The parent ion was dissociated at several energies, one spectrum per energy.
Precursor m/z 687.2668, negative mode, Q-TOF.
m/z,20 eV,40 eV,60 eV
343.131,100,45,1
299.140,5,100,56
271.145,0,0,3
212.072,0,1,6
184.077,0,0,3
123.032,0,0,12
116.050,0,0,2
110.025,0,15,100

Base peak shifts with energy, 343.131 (C18H19N2O5-) first, then 110.025 (C5H4NO2-) at the top of the ramp.
- Precursor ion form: [2M-H]-
- Which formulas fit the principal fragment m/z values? 343.131 C18H19N2O5-; 299.140 C17H19N2O3-; 110.025 C5H4NO2-
- Molecular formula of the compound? C18H20N2O5
- Resolved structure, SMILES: O=C(O)c1coc(C(=O)NCC(c2ccccc2)N2CCOCC2)c1
- Which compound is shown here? 5-{[2-(morpholin-4-yl)-2-phenylethyl]carbamoyl}furan-3-carboxylic acid
